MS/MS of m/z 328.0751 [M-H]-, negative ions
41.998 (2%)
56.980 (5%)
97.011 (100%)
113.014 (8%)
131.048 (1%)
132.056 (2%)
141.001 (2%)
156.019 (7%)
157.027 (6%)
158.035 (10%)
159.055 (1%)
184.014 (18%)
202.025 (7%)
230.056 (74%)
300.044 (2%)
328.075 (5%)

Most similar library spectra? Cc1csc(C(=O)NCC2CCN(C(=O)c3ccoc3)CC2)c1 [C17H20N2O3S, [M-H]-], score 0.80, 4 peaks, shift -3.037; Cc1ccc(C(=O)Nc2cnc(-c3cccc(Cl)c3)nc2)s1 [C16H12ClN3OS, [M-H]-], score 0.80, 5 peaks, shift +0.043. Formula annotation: C16H15N3O3S. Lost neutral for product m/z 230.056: C5H6S. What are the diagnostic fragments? 41.998 = cyanate. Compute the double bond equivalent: 11. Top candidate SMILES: CCOC(=O)c1cnn2ccc(NC(=O)c3cc(C)cs3)cc12. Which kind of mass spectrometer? Orbitrap ID-X. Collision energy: NCE 45%.
